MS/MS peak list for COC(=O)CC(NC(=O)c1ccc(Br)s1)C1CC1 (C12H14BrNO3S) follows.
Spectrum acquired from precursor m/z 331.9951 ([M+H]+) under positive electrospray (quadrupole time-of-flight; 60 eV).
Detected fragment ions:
67.056 3
81.988 12
85.066 28
95.050 4
116.934 29
160.906 29
188.901 100
CCS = 164.3
